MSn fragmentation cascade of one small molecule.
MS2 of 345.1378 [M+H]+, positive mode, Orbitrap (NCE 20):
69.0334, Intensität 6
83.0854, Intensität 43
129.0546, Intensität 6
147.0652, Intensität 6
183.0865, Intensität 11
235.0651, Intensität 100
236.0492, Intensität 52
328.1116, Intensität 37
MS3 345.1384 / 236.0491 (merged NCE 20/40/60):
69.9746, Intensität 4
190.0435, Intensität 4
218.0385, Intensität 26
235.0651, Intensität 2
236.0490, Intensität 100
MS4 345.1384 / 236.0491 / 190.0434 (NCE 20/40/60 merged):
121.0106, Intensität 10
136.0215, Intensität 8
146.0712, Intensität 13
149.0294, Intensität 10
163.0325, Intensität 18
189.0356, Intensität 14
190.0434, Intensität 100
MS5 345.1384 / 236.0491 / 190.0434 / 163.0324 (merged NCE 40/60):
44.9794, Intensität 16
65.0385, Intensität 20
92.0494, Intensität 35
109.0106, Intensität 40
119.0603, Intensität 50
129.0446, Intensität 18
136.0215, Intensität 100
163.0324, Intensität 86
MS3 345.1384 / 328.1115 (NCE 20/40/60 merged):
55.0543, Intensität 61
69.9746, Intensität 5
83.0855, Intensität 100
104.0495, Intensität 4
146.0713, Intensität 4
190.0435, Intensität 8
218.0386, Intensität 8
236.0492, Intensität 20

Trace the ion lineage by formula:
C17H21N4O2S+, minus C7H11N gives C10H10N3O2S+, minus CH2O2 gives C9H8N3S+, minus CHN gives C8H7N2S+
C17H21N4O2S+, minus H3N gives C17H18N3O2S+
FORMULA	C17H20N4O2S
SMILES	NC(=O)c1nc(Nc2ccccc2)sc1NC(=O)C1CCCCC1
